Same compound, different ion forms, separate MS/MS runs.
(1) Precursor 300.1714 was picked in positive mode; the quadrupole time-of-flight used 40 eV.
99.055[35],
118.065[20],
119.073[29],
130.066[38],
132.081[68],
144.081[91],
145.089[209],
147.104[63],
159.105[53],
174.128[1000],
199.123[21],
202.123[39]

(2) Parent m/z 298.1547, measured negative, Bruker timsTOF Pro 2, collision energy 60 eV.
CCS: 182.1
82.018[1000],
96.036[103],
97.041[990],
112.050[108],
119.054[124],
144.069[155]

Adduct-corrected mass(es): 299.1641 from 300.1714 as [M+H]+; 299.1620 from 298.1547 as [M-H]-.
formula	C17H21N3O2
fragments	from the [M-H]- precursor, 144.069 C9H8N2-, 97.041 C4H5N2O-, 82.018 C3H2N2O-
smiles	Cc1cc(NC(=O)C(C)Nc2cccc3c2CCCC3)no1
name	N-(5-methyl-1,2-oxazol-3-yl)-2-[(5,6,7,8-tetrahydronaphthalen-1-yl)amino]propanamide
